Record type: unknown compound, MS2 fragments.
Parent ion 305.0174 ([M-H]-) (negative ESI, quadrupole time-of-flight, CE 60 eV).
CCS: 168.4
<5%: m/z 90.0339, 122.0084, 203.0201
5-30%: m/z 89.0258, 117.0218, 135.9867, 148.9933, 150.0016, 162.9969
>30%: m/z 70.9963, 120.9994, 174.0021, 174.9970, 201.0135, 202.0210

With [M-H]- as the ion type, we get M = 305.0174 + 1.0073 = 306.0247.
Elemental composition C12H10N4O2S2 (+0.5 ppm, RDBE 10), picked from 84 formulas within 10 ppm.
Peak-by-peak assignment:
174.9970 C8H3N2OS-, loss of C4H6N2OS
162.9969 C7H3N2OS-, loss of C5H6N2OS
150.0016 C7H4NOS-, loss of C5H5N3OS
120.9994 C6H3NS-, loss of C6H6N3O2S
Observed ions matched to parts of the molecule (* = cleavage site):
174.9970 *C(=O)Nc1nc2ccc(*)cc2s1
162.9969 *Nc1nc2ccc(O*)cc2s1
150.0016 *Oc1ccc2nc(*)sc2c1
With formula C12H10N4O2S2, the structure that explains the spectrum is COc1ccc2nc(NC(=O)c3snnc3C)sc2c1.
